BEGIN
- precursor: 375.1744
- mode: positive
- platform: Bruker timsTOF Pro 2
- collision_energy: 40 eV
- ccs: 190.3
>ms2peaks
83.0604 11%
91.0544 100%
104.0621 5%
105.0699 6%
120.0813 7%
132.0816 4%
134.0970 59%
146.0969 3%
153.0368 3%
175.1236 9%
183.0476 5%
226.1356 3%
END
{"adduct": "[M+H]+", "formula": "C20H26N2O3S", "smiles": "COc1cc(C)c(C)cc1S(=O)(=O)N1CCN(Cc2ccccc2)CC1", "name": "1-benzyl-4-(2-methoxy-4,5-dimethylbenzenesulfonyl)piperazine"}
